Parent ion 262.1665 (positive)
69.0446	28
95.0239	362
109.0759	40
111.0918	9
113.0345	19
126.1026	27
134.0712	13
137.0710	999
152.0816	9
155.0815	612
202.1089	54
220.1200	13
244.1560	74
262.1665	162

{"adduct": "[M+H]+", "candidate_formulas": "C13H19N5O (+1.0 ppm), C13H27NS2 (+2.8 ppm), C10H20FN5O2 (-3.4 ppm)", "formula": "C13H19N5O", "fragments": "244.1560 C13H18N5+; 202.1089 C10H12N5+; 137.0710 C7H9N2O+; 109.0759 C6H9N2+; 95.0239 C4H3N2O+", "smiles": "CCc1nn(C)cc1NC(=O)c1ccn(C(C)C)n1", "instrument": "Orbitrap ID-X", "collision_energy": "30% (normalized)"}
